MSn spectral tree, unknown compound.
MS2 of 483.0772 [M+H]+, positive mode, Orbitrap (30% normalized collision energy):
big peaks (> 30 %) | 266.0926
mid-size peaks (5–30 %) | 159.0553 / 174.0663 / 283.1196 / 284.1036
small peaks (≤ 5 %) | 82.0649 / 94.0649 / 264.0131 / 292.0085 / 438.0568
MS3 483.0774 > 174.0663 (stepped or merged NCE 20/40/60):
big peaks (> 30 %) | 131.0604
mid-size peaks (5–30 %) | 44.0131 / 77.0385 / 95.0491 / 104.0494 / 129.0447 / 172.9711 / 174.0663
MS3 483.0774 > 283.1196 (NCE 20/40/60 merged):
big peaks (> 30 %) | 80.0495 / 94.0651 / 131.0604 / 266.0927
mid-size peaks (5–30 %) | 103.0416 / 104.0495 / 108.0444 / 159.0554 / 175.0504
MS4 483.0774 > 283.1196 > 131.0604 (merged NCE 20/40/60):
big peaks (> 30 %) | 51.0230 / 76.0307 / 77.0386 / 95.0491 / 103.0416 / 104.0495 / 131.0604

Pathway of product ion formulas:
C21H20BrN6O3+ -(C12H12BrN3O2)-> C9H8N3O+
C21H20BrN6O3+ -(C6H5BrN2O)-> C15H15N4O2+ -(C7H8N2O2)-> C8H7N2+
Formula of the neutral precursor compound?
C21H19BrN6O3
So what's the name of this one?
Complement factor D-IN-1
Can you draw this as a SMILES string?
NC(=O)c1nn(CC(=O)N2C(C(=O)Nc3cccc(Br)n3)CC3CC32)c2ccccc12
